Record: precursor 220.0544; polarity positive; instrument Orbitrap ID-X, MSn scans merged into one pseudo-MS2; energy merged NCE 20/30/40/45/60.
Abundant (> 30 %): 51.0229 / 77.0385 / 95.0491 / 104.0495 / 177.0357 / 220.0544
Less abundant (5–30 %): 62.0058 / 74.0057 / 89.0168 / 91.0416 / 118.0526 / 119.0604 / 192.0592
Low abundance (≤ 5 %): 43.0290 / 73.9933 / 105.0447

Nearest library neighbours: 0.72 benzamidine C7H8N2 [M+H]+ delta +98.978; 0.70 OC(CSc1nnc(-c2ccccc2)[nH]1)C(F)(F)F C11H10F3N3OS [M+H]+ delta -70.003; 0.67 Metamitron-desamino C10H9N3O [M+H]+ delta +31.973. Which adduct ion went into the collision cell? [M+H]+. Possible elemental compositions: C5H12F2NO4P (-0.4 ppm), C6H12ClF2NO3 (-1.2 ppm), C10H9N3OS (+2.2 ppm), C9H11ClFNO2 (+4.1 ppm), C8H11FNO3P (+4.9 ppm); 7 CHNOPSFCl formulas within 5 ppm. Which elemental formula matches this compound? C10H9N3OS. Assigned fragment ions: 192.0592 C9H10N3S+, 77.0385 C6H5+. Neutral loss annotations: CO (carbon monoxide) to 192.0592. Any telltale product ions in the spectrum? 77.0385 = phenyl. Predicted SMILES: CSc1nc(=O)c(-c2ccccc2)n[nH]1.
